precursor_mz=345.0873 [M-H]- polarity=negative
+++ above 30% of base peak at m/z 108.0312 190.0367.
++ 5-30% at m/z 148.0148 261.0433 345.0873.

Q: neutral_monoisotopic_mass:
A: 346.0945
Q: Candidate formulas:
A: C15H15ClN6O2 (+0.2 ppm), C10H20FN2O8P (+1.3 ppm), C13H25ClFO3PS (+3.2 ppm); 51 CHNOPSFCl formulas within 5 ppm
Q: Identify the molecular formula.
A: C15H15ClN6O2
Q: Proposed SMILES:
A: CN(Cc1ccc(Cl)cc1)C(=O)CCc1nc(-c2ncn[nH]2)no1
Q: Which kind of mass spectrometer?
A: Orbitrap ID-X
Q: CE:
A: NCE 15%
